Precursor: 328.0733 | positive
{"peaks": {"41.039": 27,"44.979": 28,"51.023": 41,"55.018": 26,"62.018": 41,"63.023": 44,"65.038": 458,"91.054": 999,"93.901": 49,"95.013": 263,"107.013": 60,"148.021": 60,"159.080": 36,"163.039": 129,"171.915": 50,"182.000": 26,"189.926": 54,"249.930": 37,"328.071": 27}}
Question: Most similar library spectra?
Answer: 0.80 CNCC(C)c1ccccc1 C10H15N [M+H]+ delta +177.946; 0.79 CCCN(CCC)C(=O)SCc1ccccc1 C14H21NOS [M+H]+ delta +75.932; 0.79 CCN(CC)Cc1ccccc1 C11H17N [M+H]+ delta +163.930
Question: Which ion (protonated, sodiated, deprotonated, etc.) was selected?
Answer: [M+H]+
Question: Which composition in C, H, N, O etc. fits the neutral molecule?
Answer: C18H14ClNO3
Question: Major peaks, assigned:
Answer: 95.013 C5H3O2+; 91.054 C7H7+; 51.023 C4H3+
Question: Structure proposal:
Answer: O=C(Nc1cc(Cl)ccc1OCc1ccccc1)c1ccco1
Question: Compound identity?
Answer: N-[2-(benzyloxy)-5-chlorophenyl]-2-furamide
Question: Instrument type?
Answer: Orbitrap ID-X, MSn scans merged into one pseudo-MS2
Question: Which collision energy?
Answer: NCE 20/30/40/60 merged
